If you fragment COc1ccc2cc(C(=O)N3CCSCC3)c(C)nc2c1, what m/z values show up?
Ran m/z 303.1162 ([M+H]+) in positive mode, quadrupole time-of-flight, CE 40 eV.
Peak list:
strong (>30%): 172.076 [C11H10NO+] 200.071 [C12H10NO2+]
medium (5-30%): 202.087 [C12H12NO2+] 157.053 [C10H7NO+] 303.117 [C16H19N2O2S+]
weak (<5%): 159.068 [C10H9NO+] 145.066 174.092 [C11H12NO+] 129.058 [C9H7N+]
CCS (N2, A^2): 173.1
